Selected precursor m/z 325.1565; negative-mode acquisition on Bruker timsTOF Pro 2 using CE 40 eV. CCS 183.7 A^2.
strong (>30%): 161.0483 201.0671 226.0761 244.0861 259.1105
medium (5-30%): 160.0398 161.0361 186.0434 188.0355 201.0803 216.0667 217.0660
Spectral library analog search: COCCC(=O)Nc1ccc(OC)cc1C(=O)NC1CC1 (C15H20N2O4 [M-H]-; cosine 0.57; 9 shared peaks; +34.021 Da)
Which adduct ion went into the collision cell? [M-H]-
Candidate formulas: C19H22N2O3 (+2.3 ppm), C9H23FN8O2S (-3.4 ppm), C14H31ClN2S2 (+6.3 ppm), C12H27FN4OS2 (+8.4 ppm), C16H23F5O (-9.6 ppm); 39 CHNOPSFCl formulas within 10 ppm
Assigned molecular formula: C19H22N2O3
For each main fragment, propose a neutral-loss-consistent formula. 259.1105 C14H15N2O3-, 244.0861 C13H12N2O3-, 161.0483 C9H7NO2-
Which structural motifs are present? amide; methoxy; benzene ring
Output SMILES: COc1ccc(NC(=O)C2CC3C=CC2C3)c(C(=O)NC2CC2)c1
Best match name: N-[2-(cyclopropylcarbamoyl)-4-methoxyphenyl]bicyclo[2.2.1]hept-5-ene-2-carboxamide
